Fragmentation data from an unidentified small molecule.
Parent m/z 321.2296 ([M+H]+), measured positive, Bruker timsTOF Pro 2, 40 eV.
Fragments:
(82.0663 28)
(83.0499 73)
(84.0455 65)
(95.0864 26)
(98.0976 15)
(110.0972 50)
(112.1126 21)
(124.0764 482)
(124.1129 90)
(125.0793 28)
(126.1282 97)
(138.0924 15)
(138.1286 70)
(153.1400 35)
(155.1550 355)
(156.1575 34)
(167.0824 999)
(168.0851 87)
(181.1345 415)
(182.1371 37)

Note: [M+H]+ assumed; M = 321.2296 - 1.0073 = 320.2223 Da.
10 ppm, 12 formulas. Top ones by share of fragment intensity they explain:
C10H28N10S +1.3 ppm, 76%
C17H28N4O2 +3.4 ppm, 94%
C12H29ClN8 +6.1 ppm, 59%
C12H26F2N8 -7.9 ppm, 40%
C10H25FN10O +8.2 ppm, 61%
Unlike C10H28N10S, C17H28N4O2 can explain m/z 84.0455, namely as C4H6NO+.
Best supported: C17H28N4O2, mass error +3.4 ppm, RDBE 6.
Product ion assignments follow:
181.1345 C10H17N2O+, loss of C7H12N2O
167.0824 C8H11N2O2+, loss of C9H18N2
155.1550 C9H19N2+, loss of C8H10N2O2
126.1282 C8H16N+, loss of C9H13N3O2
124.0764 C7H10NO+, loss of C10H19N3O
The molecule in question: N-[2-(2,5-dimethyl-1,3-oxazol-4-yl)ethyl]-7-methyl-2,7-diazaspiro[4.5]decane-2-carboxamide (C17H28N4O2), SMILES Cc1nc(CCNC(=O)N2CCC3(CCCN(C)C3)C2)c(C)o1.
